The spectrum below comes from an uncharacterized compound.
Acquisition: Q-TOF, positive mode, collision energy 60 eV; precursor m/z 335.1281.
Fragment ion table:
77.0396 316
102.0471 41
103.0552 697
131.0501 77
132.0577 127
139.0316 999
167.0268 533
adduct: [M+H]+
diagnostic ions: 77.0396 = phenyl
formula: C16H19ClN4O2
groups: alcohol; tertiary amine; benzene ring; pyrrolidine; aryl chloride
smiles: O1CCc2cc(Cl)cc(CN3CCC(O)(Cn4ccnn4)C3)c21
